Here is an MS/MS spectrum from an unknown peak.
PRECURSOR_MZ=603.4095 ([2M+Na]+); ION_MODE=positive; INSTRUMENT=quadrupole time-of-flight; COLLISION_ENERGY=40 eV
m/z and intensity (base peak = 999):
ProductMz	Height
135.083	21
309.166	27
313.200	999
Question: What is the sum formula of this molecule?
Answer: C16H26N4O
Question: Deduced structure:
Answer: N1CCN(Cc2ccn(C3CCCC3)n2)C(C(C)C)C1=O
